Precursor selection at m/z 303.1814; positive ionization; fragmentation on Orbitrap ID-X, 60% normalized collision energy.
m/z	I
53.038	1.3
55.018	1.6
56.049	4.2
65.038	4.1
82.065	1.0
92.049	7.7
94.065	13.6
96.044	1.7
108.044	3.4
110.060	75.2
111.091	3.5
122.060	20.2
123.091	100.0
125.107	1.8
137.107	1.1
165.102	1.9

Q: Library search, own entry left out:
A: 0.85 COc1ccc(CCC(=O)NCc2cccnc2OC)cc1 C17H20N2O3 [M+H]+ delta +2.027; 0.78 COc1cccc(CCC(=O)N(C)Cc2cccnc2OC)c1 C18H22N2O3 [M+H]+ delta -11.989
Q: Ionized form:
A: [M+H]+
Q: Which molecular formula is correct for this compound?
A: C16H22N4O2
Q: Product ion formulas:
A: 123.091 C7H11N2+; 122.060 C7H8NO+; 110.060 C6H8NO+
Q: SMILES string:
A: COc1ncccc1CNC(=O)CCc1c(C)nn(C)c1C
Q: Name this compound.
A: N-[(2-METHOXYPYRIDIN-3-YL)METHYL]-3-(1,3,5-TRIMETHYL-1H-PYRAZOL-4-YL)PROPANAMIDE
